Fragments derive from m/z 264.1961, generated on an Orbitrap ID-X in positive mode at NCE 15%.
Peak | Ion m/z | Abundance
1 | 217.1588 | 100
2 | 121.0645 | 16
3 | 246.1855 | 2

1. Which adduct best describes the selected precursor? [M+H]+
2. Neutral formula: C16H25NO2
3. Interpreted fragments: 217.1588 C15H21O+, 121.0645 C8H9O+
4. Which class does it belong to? Phenol ethers
5. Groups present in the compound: alcohol, primary amine, benzene ring
6. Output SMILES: NCCC(O)c1cccc(OCC2CCCCC2)c1
7. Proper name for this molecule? Emixustat
